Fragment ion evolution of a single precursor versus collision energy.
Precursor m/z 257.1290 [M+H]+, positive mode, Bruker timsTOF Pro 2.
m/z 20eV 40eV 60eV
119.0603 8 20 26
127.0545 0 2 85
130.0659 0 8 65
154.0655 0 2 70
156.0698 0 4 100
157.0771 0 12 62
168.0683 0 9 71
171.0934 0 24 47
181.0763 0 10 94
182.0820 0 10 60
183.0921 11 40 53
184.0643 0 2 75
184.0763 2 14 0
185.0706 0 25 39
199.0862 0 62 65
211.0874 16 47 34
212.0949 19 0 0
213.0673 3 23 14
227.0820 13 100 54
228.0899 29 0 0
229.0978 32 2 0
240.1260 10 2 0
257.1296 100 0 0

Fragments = 229.0978 C13H13N2O2+, 228.0899 C13H12N2O2+, 227.0820 C13H11N2O2+, 213.0673 C12H9N2O2+, 212.0949 C13H12N2O+, 211.0874 C13H11N2O+, 199.0862 C12H11N2O+, 185.0706 C11H9N2O+
Formula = C15H16N2O2
Smiles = CCOc1cc(C=C(C)c2cnccn2)ccc1O
Name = 2-ethoxy-4-[2-(pyrazin-2-yl)prop-1-en-1-yl]phenol
